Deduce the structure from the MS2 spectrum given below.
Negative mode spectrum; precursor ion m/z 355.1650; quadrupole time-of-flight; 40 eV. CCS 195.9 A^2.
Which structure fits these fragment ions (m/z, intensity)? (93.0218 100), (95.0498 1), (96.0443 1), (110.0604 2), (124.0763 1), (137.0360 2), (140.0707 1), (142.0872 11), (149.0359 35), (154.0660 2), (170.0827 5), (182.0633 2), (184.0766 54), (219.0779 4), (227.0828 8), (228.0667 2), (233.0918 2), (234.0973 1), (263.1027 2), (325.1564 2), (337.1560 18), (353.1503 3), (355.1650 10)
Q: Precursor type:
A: [M-H]-
Q: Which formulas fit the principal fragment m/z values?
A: 184.0766 C12H10NO-, 149.0359 C7H5N2O2-, 93.0218 C5H3NO-
Q: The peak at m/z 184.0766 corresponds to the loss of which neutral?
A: C8H13NO3
Q: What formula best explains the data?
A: C20H24N2O4
Q: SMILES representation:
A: O=C(NCC1(CCO)CCOC1)c1ccnc(OCc2ccccc2)c1
